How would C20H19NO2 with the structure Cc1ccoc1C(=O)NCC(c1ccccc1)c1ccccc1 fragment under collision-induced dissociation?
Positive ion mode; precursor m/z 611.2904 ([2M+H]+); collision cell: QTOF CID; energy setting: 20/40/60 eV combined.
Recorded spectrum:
(126.0553,28) (181.1036,20) (306.1502,100).
